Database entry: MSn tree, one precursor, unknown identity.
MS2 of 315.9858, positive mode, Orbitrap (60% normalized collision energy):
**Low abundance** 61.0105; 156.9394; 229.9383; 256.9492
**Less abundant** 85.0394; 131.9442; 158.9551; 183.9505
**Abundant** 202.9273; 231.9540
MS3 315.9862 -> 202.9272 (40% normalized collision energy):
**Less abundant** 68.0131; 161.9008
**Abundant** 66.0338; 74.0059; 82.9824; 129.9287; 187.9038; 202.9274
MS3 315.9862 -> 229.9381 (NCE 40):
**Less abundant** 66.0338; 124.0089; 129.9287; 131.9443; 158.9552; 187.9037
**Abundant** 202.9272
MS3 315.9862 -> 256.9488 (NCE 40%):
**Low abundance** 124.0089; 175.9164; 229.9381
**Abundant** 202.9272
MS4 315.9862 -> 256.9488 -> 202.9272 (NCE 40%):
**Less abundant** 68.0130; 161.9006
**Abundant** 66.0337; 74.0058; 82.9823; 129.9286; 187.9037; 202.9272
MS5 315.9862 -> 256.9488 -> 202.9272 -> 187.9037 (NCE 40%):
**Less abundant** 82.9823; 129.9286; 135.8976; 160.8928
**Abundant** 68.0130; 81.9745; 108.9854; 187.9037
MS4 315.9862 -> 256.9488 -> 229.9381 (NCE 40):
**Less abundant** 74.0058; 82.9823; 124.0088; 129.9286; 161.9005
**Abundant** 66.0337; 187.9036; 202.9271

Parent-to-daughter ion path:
C9H11BrN5OS+ -(C4H7N3O)-> C5H4BrN2S+
C9H11BrN5OS+ -(C3H6N2O)-> C6H5BrN3S+
Q: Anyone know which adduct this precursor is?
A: [M+H]+
Q: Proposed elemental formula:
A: C9H10BrN5OS
Q: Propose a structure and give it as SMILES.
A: CSc1ncc(Br)c(NCc2nnc(C)o2)n1
